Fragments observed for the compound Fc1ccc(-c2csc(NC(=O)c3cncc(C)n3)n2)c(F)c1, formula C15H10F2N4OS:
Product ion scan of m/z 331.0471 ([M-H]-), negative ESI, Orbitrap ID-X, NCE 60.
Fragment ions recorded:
284.028:6[C14H7FN3OS-] 270.013:3 191.007:60[C9H4FN2S-] 190.000:41[C9H3FN2S-] 168.992:8 161.046:100 145.020:4 118.041:3[C6H4N3-] 93.045:3[C5H5N2-] 57.975:7 41.998:3[CNO-]
